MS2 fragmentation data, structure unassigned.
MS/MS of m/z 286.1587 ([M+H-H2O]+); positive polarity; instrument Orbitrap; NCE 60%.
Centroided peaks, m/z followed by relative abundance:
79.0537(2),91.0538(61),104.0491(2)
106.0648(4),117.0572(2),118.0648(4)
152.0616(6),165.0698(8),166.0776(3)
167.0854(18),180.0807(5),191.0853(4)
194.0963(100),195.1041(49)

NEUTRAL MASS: 303.1623
PRECURSOR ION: C21H20N+
FRAGMENTS: 195.1041 C14H13N+, 194.0963 C14H12N+, 191.0853 C15H11+, 167.0854 C13H11+, 165.0698 C13H9+, 118.0648 C8H8N+, 106.0648 C7H8N+, 91.0538 C7H7+
NEUTRAL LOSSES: C7H8 (toluene) to 194.0963
DIAGNOSTIC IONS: 91.0538 = benzyl/tropylium
FORMULA: C21H21NO
RDBE: 12
GROUPS: alcohol; primary amine; benzene ring
SMILES: NC(Cc1ccccc1)C(O)(c1ccccc1)c1ccccc1
